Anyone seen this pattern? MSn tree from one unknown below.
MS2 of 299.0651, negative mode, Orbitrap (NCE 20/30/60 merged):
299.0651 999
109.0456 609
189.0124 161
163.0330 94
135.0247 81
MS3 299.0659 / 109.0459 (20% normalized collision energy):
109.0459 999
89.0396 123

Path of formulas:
C16H12FN2OS-, minus C9H6N2OS gives C7H6F-
Which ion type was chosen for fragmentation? [M-H]-
What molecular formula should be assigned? C16H13FN2OS
Putative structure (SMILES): c1cc(F)ccc1CC(=O)Nc1ccc2nc(C)sc2c1
